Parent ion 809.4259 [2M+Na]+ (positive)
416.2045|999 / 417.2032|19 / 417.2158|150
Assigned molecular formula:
C22H27N5O2
RDBE:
12
Which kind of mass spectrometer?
Bruker timsTOF Pro 2
CE:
60 eV
CCS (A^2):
294.1
